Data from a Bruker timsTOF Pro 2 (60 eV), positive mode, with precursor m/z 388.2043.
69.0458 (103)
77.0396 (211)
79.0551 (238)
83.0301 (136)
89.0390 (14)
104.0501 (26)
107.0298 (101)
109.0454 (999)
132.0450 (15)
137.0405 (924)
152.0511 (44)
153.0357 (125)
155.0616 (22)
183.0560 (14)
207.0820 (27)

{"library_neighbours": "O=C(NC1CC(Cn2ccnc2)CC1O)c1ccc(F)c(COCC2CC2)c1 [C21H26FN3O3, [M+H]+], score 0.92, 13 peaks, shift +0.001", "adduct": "[M+H]+", "candidate_formulas": "C21H26FN3O3 (+3.1 ppm), C17H30F4NO2P (+5.2 ppm), C12H30ClN7O5 (-6.9 ppm), C17H35Cl2NO4 (+7.0 ppm), C19H25F4N3O (+9.4 ppm); 70 CHNOPSFCl formulas within 10 ppm", "formula": "C21H26FN3O3", "fragments": "153.0357 C8H6FO2+; 137.0405 C8H6FO+; 109.0454 C7H6F+; 107.0298 C7H4F+; 69.0458 C3H5N2+", "rdbe": "10", "groups": "amide, alcohol, benzene ring, pyrazole, aryl fluoride", "smiles": "O=C(NC1CC(Cn2cccn2)CC1O)c1ccc(F)c(COCC2CC2)c1"}
